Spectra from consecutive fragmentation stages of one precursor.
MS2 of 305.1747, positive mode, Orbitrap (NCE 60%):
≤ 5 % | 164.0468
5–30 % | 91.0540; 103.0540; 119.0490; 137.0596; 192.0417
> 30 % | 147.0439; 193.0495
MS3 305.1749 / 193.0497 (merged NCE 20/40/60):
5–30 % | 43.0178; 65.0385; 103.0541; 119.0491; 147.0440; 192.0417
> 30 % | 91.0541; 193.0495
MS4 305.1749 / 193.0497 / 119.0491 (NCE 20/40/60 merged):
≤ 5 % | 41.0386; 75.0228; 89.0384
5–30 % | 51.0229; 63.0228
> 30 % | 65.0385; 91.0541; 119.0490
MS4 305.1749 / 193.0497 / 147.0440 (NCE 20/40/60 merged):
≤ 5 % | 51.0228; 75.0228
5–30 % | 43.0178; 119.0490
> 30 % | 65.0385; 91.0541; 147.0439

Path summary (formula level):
C18H25O4+, minus C8H16 gives C10H9O4+, minus CH2O2 gives C9H7O2+
Question: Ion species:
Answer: [M+H]+
Question: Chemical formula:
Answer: C18H24O4
Question: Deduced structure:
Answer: CCCCOc1ccc2c(C)cc(=O)oc2c1OCCCC
